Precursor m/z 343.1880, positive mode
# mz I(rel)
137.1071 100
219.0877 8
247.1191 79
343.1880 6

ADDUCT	[M+H]+
CANDIDATE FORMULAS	C17H22N6O2 (+0.9 ppm), C13H27FN2O7 (+1.4 ppm), C16H26F4O3 (-3.2 ppm); 22 CHNOPSFCl formulas within 5 ppm
FORMULA	C17H22N6O2
SMILES	Cc1cc(C)nn1CCCNc1nc2cc(C(=O)O)cnc2n1CC
INSTRUMENT	Orbitrap ID-X
COLLISION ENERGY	30% (normalized)
